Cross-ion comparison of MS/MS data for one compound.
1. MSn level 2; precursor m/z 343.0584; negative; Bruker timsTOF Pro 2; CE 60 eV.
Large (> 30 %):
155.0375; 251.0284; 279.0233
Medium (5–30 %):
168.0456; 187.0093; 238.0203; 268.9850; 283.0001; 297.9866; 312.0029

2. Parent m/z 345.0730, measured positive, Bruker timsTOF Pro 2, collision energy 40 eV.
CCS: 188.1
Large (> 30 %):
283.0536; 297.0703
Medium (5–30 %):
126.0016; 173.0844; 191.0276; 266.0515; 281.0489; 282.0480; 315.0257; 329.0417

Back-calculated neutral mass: 344.0657 from 343.0584 as [M-H]-, 344.0657 from 345.0730 as [M+H]+.
FORMULA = C17H16N2O2S2
FRAGMENTS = from the [M-H]- precursor, 312.0029 C15H8N2O2S2-, 283.0001 C14H7N2OS2-, 279.0233 C15H7N2O2S-, 251.0284 C14H7N2OS-
NAME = 2-{1-[4-methoxy-3-(methylsulfanyl)phenyl]prop-1-en-2-yl}-3H,4H-thieno[2,3-d]pyrimidin-4-one
SMILES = COc1ccc(C=C(C)c2nc3sccc3c(=O)[nH]2)cc1SC
